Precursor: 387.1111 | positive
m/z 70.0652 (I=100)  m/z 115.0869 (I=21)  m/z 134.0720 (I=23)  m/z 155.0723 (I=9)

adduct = [M+H]+
formula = C20H19ClN2O4
fragments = 70.0652 C4H8N+
smiles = COCC(c1ccc(Cl)cc1)N(C)C(=O)c1ccc2c(c1)C(=O)N(C)C2=O
instrument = Bruker timsTOF Pro 2
collision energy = 40 eV
ccs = 260.4
